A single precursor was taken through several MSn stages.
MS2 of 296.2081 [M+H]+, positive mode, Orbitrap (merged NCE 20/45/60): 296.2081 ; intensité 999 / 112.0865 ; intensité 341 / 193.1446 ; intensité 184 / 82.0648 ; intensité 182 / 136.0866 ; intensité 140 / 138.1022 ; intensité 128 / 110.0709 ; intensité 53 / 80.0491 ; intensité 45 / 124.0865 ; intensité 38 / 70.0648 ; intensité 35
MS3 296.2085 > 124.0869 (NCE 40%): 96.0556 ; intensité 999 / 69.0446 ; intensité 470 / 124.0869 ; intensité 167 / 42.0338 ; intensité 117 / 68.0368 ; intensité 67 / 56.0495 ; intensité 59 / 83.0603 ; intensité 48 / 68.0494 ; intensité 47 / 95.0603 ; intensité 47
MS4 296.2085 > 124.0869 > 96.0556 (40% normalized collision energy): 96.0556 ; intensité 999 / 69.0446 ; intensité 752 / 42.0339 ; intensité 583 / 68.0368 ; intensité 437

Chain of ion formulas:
C14H26N5O2+ -(C8H16N2O2)-> C6H10N3+ -(C2H4)-> C4H6N3+
Determine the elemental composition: C14H25N5O2
Can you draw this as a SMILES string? CCn1ccnc1N1CCN(CC(=O)NCCOC)CC1
What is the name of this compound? 2-(4-(1-ethyl-1H-imidazol-2-yl)piperazin-1-yl)-N-(2-methoxyethyl)acetamide
